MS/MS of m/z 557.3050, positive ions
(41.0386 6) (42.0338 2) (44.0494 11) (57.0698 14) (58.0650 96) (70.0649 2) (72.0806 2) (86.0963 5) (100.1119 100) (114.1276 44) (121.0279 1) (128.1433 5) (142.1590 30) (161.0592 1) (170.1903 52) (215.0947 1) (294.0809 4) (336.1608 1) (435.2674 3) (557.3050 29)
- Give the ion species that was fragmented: [M+H]+
- Which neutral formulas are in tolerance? C31H44N2O5S (+1.1 ppm), C23H43ClF2N6O5 (+4.6 ppm), C35H36N6O (+4.8 ppm); 138 CHNOPSFCl formulas within 5 ppm
- Elemental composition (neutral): C31H44N2O5S
- Assign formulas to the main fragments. 170.1903 C11H24N+, 142.1590 C9H20N+, 128.1433 C8H18N+, 114.1276 C7H16N+, 100.1119 C6H14N+, 86.0963 C5H12N+, 57.0698 C4H9+, 41.0386 C3H5+
- Peaks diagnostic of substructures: 57.0698 = butyl cation
- double_bond_equivalents: 11
- Predicted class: Carbonyl compounds
- Substance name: Dronedarone
- In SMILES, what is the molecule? CCCCc1oc2ccc(NS(C)(=O)=O)cc2c1C(=O)c1ccc(OCCCN(CCCC)CCCC)cc1
- Which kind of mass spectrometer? Orbitrap ID-X, MSn scans merged into one pseudo-MS2
- CE: merged NCE 20/40/45/60
